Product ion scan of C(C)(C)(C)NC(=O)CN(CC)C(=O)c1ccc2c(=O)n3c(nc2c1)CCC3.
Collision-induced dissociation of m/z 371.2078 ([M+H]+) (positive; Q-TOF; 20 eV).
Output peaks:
strong (>30%): 213.0666 [C12H9N2O2+] 298.1191 [C16H16N3O3+]
medium (5-30%): 199.0875 270.1240 [C15H16N3O2+]
Ion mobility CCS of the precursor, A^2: 199.8
